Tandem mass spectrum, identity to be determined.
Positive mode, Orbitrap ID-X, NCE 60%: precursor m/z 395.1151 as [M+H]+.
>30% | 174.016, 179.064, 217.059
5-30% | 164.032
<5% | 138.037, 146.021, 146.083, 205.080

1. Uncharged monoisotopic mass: 394.1075
2. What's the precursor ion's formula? C18H18F3N4OS+
3. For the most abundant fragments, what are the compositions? 217.059 C9H8F3N2O+; 179.064 C9H11N2S+; 174.016 C7H3F3NO+; 146.021 C6H3F3N+
4. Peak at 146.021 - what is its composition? C6H3F3N+
5. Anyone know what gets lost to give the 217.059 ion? C9H10N2S
6. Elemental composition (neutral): C18H17F3N4OS
7. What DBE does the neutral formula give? 11
8. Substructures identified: amide; pyridine; thiophene; pyrazole; trifluoromethyl
9. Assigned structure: Cc1nn(CCNC(=O)c2ccc(C(F)(F)F)nc2)c(C)c1-c1ccsc1
